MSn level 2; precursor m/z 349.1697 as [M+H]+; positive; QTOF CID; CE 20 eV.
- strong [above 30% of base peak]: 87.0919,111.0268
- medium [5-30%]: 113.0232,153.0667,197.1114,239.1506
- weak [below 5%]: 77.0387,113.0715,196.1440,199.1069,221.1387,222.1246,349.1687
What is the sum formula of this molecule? C17H24N4O2S
Structure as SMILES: c1sccc1C(C)N1CCN(C(=O)Nc2c(CC)noc2C)CC1
